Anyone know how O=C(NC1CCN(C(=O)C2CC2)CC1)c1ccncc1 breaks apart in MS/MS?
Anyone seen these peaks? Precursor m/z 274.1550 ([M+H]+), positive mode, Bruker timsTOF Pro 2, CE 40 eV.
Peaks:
Dominant, > 30 %: m/z 80.050 [C5H6N+], 82.065 [C5H8N+], 84.081 [C5H10N+], 123.056 [C6H7N2O+], 206.129 [C11H16N3O+]
Intermediate, 5–30 %: m/z 95.060 [C5H7N2+], 106.029 [C6H4NO+], 135.056 [C7H7N2O+], 161.071 [C9H9N2O+], 189.102 [C11H13N2O+]
Minor, ≤ 5 %: m/z 69.034 [C4H5O+], 78.035 [C5H4N+], 79.042 [C5H5N+], 96.045 [C5H6NO+]
